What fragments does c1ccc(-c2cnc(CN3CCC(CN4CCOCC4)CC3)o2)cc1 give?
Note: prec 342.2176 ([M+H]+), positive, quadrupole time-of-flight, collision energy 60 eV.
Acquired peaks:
[77.039 : 77 / 94.066 : 33 / 95.074 : 40 / 103.055 : 999 / 105.034 : 86 / 110.097 : 234 / 112.113 : 229 / 158.061 : 82]
